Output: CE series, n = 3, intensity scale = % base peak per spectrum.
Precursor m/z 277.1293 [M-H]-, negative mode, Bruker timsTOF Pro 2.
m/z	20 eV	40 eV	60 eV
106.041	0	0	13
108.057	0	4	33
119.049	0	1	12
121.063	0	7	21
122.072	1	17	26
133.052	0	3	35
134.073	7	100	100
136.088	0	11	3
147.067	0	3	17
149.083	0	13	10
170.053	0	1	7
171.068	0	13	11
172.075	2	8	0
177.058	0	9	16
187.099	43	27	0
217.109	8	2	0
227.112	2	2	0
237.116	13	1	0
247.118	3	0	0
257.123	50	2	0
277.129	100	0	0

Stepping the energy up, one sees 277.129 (C11H16F3N4O-) lose its lead to 134.073 (C7H8N3-).
Annotate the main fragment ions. 257.123 C11H15F2N4O-, 237.116 C11H14FN4O-, 149.083 C7H9N4-, 147.067 C7H7N4-, 136.088 C7H10N3-, 134.073 C7H8N3-, 122.072 C6H8N3-, 108.057 C5H6N3-. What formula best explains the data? C11H17F3N4O. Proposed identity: methyl({[(2S,3S)-3-(3-methyl-1H-1,2,4-triazol-5-yl)oxolan-2-yl]methyl})(2,2,2-trifluoroethyl)amine. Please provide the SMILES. Cc1n[nH]c(C2CCOC2CN(C)CC(F)(F)F)n1.
